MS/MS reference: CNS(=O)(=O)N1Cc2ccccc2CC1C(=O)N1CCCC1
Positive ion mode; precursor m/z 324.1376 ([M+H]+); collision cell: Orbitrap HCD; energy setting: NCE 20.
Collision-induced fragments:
72.0807:9[C4H10N+] 132.0808:33[C9H10N+] 231.1494:100[C14H19N2O+] 265.1009:3[C13H17N2O2S+] 293.0959:32[C14H17N2O3S+]
